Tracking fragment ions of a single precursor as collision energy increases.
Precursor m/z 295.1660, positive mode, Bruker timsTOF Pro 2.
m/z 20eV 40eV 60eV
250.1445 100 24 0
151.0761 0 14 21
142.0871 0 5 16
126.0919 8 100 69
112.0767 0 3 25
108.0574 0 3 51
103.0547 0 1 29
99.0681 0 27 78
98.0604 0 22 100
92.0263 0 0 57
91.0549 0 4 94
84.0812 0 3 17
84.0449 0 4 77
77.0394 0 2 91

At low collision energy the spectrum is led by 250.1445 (C14H20NO3+); at high energy, 98.0604 (C5H8NO+) takes over.
What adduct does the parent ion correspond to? [M+H]+
For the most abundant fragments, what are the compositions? 250.1445 C14H20NO3+, 151.0761 C9H11O2+, 142.0871 C7H12NO2+, 126.0919 C7H12NO+, 112.0767 C6H10NO+, 108.0574 C7H8O+, 103.0547 C8H7+, 99.0681 C5H9NO+
Which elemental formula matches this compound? C15H22N2O4
Give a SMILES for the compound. COc1cccc(OCCN2CCOC(C)C2C(N)=O)c1
